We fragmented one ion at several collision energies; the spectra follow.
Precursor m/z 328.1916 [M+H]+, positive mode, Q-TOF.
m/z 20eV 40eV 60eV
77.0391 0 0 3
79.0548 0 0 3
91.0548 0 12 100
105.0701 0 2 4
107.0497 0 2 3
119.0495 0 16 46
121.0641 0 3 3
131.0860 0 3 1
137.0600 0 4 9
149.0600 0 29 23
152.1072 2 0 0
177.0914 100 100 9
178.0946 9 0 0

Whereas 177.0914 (C11H13O2+) is the most intense fragment under gentle conditions, 91.0548 (C7H7+) prevails under harsh ones.
Formula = C20H25NO3
Name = [1-(3,4-dihydro-2H-1,5-benzodioxepin-7-yl)ethyl]({[2-(methoxymethyl)phenyl]methyl})amine
Smiles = COCc1ccccc1CNC(C)c1ccc2c(c1)OCCCO2
